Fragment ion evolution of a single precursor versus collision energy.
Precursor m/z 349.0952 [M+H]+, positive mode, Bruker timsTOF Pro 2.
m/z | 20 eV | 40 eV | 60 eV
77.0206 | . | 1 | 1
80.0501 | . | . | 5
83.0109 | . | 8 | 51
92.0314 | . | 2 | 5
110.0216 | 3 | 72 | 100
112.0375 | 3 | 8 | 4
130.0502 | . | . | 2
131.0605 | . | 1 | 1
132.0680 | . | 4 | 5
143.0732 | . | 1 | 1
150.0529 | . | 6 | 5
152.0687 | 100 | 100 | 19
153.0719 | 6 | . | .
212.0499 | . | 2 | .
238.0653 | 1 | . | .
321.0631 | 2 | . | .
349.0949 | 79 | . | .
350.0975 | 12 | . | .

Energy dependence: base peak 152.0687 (C6H9F3N+) at low CE -> 110.0216 (C3H3F3N+) at high CE.
Fragments: 152.0687 C6H9F3N+; 110.0216 C3H3F3N+; 83.0109 C2H2F3+
Formula: C13H15F3N4O2S
Smiles: N#Cc1cc(S(N)(=O)=O)ccc1NC1CCN(CC(F)(F)F)C1
Name: 3-cyano-4-{[1-(2,2,2-trifluoroethyl)pyrrolidin-3-yl]amino}benzene-1-sulfonamide
